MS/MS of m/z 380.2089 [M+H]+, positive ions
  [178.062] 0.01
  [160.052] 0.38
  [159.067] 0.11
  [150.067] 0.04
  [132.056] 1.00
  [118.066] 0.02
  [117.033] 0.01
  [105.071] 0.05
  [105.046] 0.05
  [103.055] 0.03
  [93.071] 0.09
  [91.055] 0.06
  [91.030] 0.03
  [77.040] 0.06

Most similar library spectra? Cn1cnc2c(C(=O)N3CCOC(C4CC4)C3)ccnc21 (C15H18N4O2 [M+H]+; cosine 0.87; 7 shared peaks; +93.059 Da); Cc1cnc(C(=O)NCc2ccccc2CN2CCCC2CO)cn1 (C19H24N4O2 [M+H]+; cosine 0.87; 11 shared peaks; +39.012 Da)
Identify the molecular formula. C21H25N5O2
Which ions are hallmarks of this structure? 91.055 = benzyl/tropylium, 77.040 = phenyl
Anyone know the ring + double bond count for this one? 12
Which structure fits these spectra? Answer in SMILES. Cn1cnc2c(C(=O)NCc3ccccc3CN3CCCC3CO)ccnc21
Instrument: Bruker timsTOF Pro 2
Which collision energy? 60 eV
CCS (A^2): 191.6
